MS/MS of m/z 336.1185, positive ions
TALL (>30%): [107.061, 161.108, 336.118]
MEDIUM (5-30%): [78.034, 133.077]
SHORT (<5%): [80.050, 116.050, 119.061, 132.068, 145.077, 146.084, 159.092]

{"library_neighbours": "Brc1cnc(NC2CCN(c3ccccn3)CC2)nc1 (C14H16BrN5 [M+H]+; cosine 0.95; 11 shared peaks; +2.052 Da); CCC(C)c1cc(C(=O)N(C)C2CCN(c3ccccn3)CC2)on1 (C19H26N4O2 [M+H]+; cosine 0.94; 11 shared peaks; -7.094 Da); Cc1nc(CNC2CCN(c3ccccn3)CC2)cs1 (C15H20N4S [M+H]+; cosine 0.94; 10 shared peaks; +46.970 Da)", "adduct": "[M+H]+", "neutral_mass": "335.1104", "formula": "C16H18FN3O2S", "smiles": "O=S(=O)(NC1CCN(c2ccccn2)CC1)c1ccccc1F", "instrument": "Bruker timsTOF Pro 2", "collision_energy": "20/40/60 eV combined", "ccs": "169.5"}
